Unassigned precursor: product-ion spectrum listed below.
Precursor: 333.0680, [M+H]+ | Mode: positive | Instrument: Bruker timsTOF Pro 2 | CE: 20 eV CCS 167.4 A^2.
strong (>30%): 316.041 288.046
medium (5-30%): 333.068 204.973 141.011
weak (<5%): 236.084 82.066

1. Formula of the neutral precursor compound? C13H17ClN2O4S
2. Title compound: (3S,4S)-1-(2-chloro-5-methoxybenzenesulfonyl)-4-methylpyrrolidine-3-carboxamide
3. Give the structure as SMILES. COc1ccc(Cl)c(S(=O)(=O)N2CC(C)C(C(N)=O)C2)c1
